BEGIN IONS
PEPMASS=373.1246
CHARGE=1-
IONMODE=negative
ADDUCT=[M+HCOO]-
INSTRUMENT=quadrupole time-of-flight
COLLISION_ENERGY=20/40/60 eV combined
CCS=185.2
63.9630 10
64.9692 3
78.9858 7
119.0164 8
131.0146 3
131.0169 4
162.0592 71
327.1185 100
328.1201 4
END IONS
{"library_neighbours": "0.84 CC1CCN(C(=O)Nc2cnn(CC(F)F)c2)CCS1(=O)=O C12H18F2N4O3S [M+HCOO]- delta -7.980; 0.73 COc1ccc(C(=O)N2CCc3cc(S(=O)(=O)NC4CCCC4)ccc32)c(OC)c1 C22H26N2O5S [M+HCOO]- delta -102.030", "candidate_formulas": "C15H19ClF2N4 (-0.7 ppm), C14H20N2O7 (-2.0 ppm), C15H21FN2O3S (+2.1 ppm), C10H22ClFN6OS (+4.8 ppm), C16H14F2N6 (+4.9 ppm); 59 CHNOPSFCl formulas within 10 ppm", "formula": "C15H21FN2O3S", "fragments": "327.1185 C15H20FN2O3S-; 162.0592 C6H12NO2S-; 63.9630 O2S-", "rdbe": "6", "groups": "amide, sulfone, tertiary amine, benzene ring, aryl fluoride", "smiles": "Cc1cc(CNC(=O)CC2CS(=O)(=O)CCN2C)ccc1F"}
